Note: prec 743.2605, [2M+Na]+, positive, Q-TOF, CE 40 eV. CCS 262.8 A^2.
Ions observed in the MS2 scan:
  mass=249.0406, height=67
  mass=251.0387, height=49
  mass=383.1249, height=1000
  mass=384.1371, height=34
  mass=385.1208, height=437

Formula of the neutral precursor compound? C18H21ClN4O2. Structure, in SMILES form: CC(NC(=O)c1ccccc1Cl)C(=O)NC1CCCc2c1cnn2C.
